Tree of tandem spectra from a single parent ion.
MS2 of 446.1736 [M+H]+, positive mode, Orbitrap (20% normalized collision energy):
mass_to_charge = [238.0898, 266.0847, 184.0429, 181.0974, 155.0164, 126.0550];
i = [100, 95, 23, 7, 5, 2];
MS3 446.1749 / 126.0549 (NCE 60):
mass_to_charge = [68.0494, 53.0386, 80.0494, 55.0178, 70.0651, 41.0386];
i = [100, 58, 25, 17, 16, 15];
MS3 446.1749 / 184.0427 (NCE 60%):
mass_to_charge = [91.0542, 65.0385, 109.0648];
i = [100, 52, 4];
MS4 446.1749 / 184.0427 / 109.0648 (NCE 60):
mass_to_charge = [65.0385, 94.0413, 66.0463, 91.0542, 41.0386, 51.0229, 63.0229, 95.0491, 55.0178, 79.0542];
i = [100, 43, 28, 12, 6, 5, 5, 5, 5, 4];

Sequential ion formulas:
C22H28N3O5S+, minus C14H18N2O3 gives C8H10NO2S+
1. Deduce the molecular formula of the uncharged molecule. C22H27N3O5S
2. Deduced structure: C1CC(C(=O)Nc2ccc(NC(=O)OCC)cc2)CCN1S(=O)(=O)c1ccc(C)cc1
